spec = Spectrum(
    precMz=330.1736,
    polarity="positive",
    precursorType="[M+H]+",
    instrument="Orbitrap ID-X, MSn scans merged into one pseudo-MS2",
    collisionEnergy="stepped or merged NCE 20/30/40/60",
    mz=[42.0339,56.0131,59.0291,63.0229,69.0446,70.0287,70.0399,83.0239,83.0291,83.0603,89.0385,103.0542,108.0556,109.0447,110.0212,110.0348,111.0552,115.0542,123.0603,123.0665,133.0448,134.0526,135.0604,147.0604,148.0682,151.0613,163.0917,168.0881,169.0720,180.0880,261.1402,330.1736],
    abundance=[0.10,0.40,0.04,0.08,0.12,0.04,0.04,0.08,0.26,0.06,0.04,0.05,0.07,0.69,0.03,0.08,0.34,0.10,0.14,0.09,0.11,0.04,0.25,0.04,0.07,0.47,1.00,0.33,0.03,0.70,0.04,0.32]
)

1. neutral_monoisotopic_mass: 329.1652
2. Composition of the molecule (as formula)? C17H20FN5O
3. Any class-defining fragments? 109.0447 = fluorobenzyl
4. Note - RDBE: 10
5. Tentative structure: O=C(NCC1(Cc2ccc(F)cc2)CC1)N1CCn2ncnc2C1
